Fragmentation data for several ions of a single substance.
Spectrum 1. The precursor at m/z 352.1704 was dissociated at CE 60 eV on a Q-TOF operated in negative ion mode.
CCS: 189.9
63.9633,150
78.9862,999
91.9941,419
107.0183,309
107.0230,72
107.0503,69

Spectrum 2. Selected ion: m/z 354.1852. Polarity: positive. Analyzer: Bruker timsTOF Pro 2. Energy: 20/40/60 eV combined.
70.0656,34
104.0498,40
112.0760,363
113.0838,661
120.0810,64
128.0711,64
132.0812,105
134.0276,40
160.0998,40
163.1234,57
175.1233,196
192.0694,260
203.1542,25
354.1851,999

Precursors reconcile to 353.1777 from 352.1704 as [M-H]-, 353.1779 from 354.1852 as [M+H]+.
Q: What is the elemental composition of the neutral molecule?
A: C17H27N3O3S
Q: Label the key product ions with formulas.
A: from the [M+H]+ precursor, 192.0694 C7H14NO3S+; 175.1233 C11H15N2+; 132.0812 C9H10N+; 113.0838 C6H11NO+; 112.0760 C6H10NO+
Q: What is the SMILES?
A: CC(CN1CCN(c2ccccc2)CC1)NC(=O)C(C)S(C)(=O)=O
